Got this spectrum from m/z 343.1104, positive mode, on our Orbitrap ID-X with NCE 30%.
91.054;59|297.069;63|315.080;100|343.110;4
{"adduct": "[M+H]+", "formula": "C18H18N2O3S", "neutral_losses": "C2H4 (ethylene) to 315.080; C2H6O (ethanol) to 297.069", "groups": "ester, benzene ring, thiophene, pyrimidine", "smiles": "CCOC(=O)c1sc(C)c2c(=O)n(Cc3ccccc3)c(C)nc12", "name": "ethyl 3-benzyl-2,5-dimethyl-4-oxo-3,4-dihydrothieno[3,4-d]pyrimidine-7-carboxylate"}
